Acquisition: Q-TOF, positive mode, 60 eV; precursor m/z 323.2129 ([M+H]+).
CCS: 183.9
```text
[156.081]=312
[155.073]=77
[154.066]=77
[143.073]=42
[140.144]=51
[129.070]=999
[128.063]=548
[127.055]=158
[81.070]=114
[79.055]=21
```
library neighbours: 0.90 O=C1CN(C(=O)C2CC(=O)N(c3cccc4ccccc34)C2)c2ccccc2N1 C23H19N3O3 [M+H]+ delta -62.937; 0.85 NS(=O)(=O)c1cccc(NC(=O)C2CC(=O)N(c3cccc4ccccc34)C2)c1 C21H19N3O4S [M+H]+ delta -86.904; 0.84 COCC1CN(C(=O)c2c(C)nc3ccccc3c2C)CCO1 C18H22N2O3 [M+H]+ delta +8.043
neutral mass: 322.2045
candidate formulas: C11H27FN8S (-2.2 ppm), C21H26N2O (+3.4 ppm), C15H28F2N2O3 (-3.6 ppm); 15 CHNOPSFCl formulas within 10 ppm
formula: C21H26N2O
groups: amide, aniline nitrogen, benzene ring, piperidine
smiles: O=C(CNc1cccc2ccccc12)N1CCCC2CCCCC21
